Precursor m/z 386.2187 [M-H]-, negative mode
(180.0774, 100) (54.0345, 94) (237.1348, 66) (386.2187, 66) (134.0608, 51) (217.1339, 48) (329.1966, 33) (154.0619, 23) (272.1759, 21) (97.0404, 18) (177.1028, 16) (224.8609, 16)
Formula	C20H29N5O3
Fragments	237.1348 C11H17N4O2-; 180.0774 C8H10N3O2-; 54.0345 C3H4N-
Smiles	c1(NCCCN2CCN(c3ccccc3OC)CC2)cc(=O)n(C)c(=O)n1C
Name	urapidil
Instrument	Orbitrap ID-X
Collision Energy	45% (normalized)
